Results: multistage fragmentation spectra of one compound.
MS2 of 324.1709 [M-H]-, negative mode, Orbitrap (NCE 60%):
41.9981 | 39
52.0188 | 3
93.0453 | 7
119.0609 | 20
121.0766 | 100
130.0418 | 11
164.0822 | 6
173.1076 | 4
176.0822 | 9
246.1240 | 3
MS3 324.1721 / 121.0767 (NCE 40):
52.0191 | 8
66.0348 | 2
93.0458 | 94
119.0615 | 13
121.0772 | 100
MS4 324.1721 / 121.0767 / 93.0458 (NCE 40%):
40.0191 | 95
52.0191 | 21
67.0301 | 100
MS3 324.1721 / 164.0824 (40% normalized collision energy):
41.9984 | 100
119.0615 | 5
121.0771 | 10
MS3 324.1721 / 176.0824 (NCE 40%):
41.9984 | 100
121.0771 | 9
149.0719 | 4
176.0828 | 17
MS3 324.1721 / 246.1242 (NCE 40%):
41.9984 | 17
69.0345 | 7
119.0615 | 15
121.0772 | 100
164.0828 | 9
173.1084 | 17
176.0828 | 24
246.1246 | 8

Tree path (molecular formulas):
C19H22N3O2-, minus C12H13NO2 gives C7H9N2-, minus C2H4 gives C5H5N2-
C19H22N3O2-, minus C11H12O gives C8H10N3O-
C19H22N3O2-, minus C10H12O gives C9H10N3O-
C19H22N3O2-, minus C6H6 gives C13H16N3O2-
{"formula": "C19H23N3O2", "smiles": "O=C(NCC1(C(O)c2ccccc2)CC1)c1n[nH]c2c1CCCC2"}
